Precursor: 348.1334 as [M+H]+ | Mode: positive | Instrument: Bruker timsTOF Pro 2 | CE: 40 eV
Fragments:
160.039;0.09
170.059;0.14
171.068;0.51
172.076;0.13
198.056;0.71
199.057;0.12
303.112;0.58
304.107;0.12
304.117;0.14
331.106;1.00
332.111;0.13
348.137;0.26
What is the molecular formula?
C20H17N3O3
Structure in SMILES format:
C(=O)(Nc1cccc(C(N)=O)c1C)c1cccc(Oc2ccncc2)c1
Compound:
2-methyl-3-[3-(pyridin-4-yloxy)benzamido]benzamide
